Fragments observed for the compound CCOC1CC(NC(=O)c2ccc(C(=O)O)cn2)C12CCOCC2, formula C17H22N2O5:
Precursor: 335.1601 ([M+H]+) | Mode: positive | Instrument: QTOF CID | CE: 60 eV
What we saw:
MZ | I | ion
----- | ----- | -----
122.024 | 100 | C6H4NO2+
77.039 | 39 | C6H5+
91.055 | 24 | C7H7+
78.034 | 19 | C5H4N+
79.055 | 10 | C6H7+
105.070 | 10 | C8H9+
95.013 | 9 | 
67.055 | 9 | C5H7+
103.055 | 8 | C8H7+
140.035 | 7 | 
81.069 | 6 | C6H9+
94.029 | 6 | C5H4NO+
93.070 | 6 | C7H9+
95.087 | 6 | C7H11+
95.050 | 3 | C6H7O+
123.079 | 3 | C8H11O+
